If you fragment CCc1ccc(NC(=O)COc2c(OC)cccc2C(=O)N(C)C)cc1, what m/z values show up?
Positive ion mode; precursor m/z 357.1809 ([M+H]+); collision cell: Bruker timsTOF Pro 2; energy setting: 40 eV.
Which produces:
Peak m/z  relative abundance  annotation
106.066  59  C7H8N+
119.074  35  C8H9N+
134.061  78  C8H8NO+
134.097  1000  C9H12N+
136.016  20
151.040  816  C8H7O3+
160.076  37  C10H10NO+
208.098  26  C11H14NO3+
284.129  62  C17H18NO3+
